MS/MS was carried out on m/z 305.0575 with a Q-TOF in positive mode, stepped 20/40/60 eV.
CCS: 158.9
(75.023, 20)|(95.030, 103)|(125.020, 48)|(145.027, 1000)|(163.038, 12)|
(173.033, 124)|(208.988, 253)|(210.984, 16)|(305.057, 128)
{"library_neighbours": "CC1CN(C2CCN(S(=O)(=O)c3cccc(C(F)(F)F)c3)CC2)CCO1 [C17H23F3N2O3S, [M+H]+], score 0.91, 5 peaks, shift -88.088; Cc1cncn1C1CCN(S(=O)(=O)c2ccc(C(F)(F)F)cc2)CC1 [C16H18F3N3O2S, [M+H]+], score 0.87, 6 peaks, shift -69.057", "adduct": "[M+H-CH3OH]+", "candidate_formulas": "C16H17O6P (+0.5 ppm), C13H15F3N2O3S (+2.6 ppm), C19H16N2S2 (+2.8 ppm); 107 CHNOPSFCl formulas within 10 ppm", "formula": "C13H15F3N2O3S", "fragments": "208.988 C7H4F3O2S+, 145.027 C7H4F3+", "groups": "methoxy; nitrile; sulfonamide; benzene ring; trifluoromethyl", "smiles": "c1cc(C(F)(F)F)cc(S(=O)(=O)N(CCC#N)CCOC)c1"}
